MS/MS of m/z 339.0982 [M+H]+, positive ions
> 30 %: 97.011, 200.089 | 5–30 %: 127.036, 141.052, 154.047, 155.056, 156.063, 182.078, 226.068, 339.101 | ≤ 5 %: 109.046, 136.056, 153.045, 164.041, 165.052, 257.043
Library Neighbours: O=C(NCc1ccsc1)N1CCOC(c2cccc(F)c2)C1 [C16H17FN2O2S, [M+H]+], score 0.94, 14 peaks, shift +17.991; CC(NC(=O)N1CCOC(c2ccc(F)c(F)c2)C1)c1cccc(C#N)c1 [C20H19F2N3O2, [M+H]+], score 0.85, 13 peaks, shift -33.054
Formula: C16H16F2N2O2S
Rdbe: 9
Smiles: O=C(NCc1ccsc1)N1CCOC(c2ccc(F)c(F)c2)C1
Instrument: Bruker timsTOF Pro 2
Collision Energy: 20/40/60 eV combined
Ccs: 177.9
